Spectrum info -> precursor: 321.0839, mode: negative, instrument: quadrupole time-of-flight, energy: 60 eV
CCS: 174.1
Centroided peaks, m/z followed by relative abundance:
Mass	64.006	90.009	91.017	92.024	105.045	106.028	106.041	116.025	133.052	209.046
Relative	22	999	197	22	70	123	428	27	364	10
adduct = [M-H]-
formula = C14H15FN4O2S
smiles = CC(C)n1cc(C#N)c(NS(=O)(=O)Cc2ccccc2F)n1
